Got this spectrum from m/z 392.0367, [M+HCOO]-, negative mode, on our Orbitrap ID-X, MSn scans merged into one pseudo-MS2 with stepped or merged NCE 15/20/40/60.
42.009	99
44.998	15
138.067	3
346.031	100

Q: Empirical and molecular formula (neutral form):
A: C14H14BrN5O
Q: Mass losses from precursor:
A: CH2O2 (formic acid from the adduct) to 346.031
Q: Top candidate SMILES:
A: Cc1cc(-c2ccc(CNc3nnnn3C)o2)ccc1Br
Q: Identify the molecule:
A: N-{[5-(4-bromo-3-methylphenyl)furan-2-yl]methyl}-1-methyl-1H-tetrazol-5-amine
